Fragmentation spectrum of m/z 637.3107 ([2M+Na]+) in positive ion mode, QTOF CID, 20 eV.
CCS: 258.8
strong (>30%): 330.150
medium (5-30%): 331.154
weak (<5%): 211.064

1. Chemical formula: C17H25NO2S
2. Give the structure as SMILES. Cc1ccc(C)c(CS(=O)C(C)C(=O)NC2CCCC2)c1
3. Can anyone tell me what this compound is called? N-cyclopentyl-2-[(2,5-dimethylphenyl)methanesulfinyl]propanamide
